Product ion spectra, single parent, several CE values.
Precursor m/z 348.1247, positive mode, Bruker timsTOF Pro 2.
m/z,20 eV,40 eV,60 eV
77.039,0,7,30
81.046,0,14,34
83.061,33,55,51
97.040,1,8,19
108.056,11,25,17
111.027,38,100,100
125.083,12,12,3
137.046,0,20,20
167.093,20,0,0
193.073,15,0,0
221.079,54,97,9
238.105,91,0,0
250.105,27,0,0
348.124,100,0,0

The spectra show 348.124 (C14H18N7O2S+) as the strongest signal at low energy, with 111.027 (C6H7S+) taking its place at high energy.
{"adduct": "[M+H]+", "fragments": "250.105 C9H12N7O2+, 238.105 C8H12N7O2+, 221.079 C8H9N6O2+, 167.093 C7H11N4O+, 137.046 C5H5N4O+, 111.027 C6H7S+, 97.040 C4H5N2O+, 81.046 C4H5N2+", "formula": "C14H17N7O2S", "smiles": "Cc1nc(Cn2nnc(NC(=O)NCCc3cccs3)c2C)no1"}
